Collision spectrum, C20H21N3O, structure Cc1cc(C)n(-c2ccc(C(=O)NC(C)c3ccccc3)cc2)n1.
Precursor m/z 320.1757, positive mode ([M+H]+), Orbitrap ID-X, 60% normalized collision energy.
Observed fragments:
30-100%: 216.114,173.108,105.070. 5-30%: 199.087,172.100,132.081,117.057,79.054.
